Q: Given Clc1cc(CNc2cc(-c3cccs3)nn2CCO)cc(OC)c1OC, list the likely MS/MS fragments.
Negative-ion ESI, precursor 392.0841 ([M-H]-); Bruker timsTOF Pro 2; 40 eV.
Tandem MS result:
202.044 999
358.042 945
163.021 557
344.024 500
346.043 466
182.001 412
343.017 354
310.069 305
Collision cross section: 196.9
